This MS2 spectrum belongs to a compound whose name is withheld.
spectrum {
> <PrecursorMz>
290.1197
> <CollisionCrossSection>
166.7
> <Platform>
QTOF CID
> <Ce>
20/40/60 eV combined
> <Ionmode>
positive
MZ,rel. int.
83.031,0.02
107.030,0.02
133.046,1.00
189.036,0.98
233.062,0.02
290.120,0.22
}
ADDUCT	[M+H]+
NEUTRAL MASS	289.1114
PRECURSOR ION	C16H17FNO3+
FORMULA	C16H16FNO3
SMILES	CC1CN(C(=O)c2ccc(-c3ccc(F)cc3)o2)CCO1
